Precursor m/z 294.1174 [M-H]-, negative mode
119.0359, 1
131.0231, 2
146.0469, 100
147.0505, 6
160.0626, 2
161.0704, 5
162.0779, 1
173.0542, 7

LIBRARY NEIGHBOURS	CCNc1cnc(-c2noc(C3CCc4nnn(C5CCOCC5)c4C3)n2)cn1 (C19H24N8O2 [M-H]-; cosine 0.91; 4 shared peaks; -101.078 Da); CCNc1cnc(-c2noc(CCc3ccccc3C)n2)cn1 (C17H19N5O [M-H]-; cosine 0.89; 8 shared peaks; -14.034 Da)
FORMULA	C13H15F2N5O
SMILES	CCNc1cnc(-c2noc(CC3CC(F)(F)C3)n2)cn1
INSTRUMENT	Bruker timsTOF Pro 2
COLLISION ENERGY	40 eV
CCS	174.2
